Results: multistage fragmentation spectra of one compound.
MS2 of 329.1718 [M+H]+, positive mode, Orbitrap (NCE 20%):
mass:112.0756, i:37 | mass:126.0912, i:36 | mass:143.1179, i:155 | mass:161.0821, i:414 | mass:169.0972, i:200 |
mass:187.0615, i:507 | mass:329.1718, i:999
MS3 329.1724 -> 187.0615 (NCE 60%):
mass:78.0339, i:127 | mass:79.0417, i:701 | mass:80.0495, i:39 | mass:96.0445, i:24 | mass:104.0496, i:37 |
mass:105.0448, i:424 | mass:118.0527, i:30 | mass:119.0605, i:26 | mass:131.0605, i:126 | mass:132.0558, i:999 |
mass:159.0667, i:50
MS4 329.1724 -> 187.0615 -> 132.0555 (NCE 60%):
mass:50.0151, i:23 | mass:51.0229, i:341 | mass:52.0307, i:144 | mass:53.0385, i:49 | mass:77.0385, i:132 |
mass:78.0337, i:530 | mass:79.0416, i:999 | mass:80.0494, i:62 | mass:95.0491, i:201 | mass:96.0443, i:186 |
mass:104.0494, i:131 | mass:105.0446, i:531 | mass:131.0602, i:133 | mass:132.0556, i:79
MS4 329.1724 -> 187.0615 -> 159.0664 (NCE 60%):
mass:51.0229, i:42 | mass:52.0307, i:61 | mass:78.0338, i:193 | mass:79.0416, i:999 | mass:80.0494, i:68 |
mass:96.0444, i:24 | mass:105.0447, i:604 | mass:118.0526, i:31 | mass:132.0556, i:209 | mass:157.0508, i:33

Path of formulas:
C16H21N6O2+ -(C7H14N2O)-> C9H7N4O+ -(C2HNO)-> C7H6N3+
C16H21N6O2+ -(C7H14N2O)-> C9H7N4O+ -(CO)-> C8H7N4+
Formula: C16H20N6O2
Smiles: CN1CC(CCNC(=O)Nc2cnn(-c3ccncc3)c2)CC1=O
